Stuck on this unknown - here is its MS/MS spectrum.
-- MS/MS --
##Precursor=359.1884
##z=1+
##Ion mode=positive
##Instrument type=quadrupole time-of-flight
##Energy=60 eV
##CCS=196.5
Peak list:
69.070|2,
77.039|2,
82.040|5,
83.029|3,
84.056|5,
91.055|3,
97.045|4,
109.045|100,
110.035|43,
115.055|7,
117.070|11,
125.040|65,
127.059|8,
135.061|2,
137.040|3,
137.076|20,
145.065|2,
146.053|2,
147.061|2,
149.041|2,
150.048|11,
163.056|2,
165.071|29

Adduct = [M+H]+
Formula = C19H23FN4O2
Smiles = CC(C1CC1)n1cc(NC(=O)NC2CCCOc3cc(F)ccc32)cn1
